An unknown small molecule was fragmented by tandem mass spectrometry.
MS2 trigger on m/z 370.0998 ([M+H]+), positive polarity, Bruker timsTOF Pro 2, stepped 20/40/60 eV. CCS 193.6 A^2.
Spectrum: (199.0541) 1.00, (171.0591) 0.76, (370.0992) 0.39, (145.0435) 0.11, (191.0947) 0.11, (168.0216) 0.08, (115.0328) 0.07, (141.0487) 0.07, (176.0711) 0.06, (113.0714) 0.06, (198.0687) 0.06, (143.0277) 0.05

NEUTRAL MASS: 369.0914
PRECURSOR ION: C16H21ClN3O3S+
FRAGMENTS: 171.0591 C7H11N2OS+, 168.0216 C8H7ClNO+, 145.0435 C5H9N2OS+, 141.0487 C6H9N2S+, 115.0328 C4H7N2S+
FORMULA: C16H20ClN3O3S
RDBE: 8
GROUPS: amide; alcohol; methoxy; thioether; benzene ring; imidazole; aryl chloride
SMILES: COc1cc(Cl)c(C)cc1NC(=O)C(C)Sc1ncc(CO)n1C
